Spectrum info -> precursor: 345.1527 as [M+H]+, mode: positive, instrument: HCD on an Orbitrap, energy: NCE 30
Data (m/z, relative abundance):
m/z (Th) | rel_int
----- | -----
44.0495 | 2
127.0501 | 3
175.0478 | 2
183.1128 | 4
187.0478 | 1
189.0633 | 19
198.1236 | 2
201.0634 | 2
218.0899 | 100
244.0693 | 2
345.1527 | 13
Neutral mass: 344.1460
State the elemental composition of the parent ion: C15H20F3N4O2+
Main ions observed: 218.0899 C9H11F3N3+, 189.0633 C8H8F3N2+, 183.1128 C9H15N2O2+
Fragment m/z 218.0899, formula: C9H11F3N3+
The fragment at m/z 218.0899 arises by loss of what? C6H9NO2
Composition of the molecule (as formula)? C15H19F3N4O2
What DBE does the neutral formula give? 7
Notes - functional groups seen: lactam, urea, pyridine, piperazine, trifluoromethyl
Candidate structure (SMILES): CC(C)CNC(=O)N1CCN(c2ccnc(C(F)(F)F)c2)C(=O)C1
